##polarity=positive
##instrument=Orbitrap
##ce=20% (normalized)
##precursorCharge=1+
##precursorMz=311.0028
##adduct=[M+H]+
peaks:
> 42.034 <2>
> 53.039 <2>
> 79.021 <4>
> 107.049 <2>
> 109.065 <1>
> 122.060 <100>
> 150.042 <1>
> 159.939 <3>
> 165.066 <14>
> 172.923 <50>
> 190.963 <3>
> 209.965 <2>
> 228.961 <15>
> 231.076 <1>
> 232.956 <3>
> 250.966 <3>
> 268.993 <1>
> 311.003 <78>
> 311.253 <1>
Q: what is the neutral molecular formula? C12H11BrN2O3. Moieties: amide, furan, aryl bromide. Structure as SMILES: CC(=NNC(=O)c1ccc(Br)o1)c1ccc(C)o1.
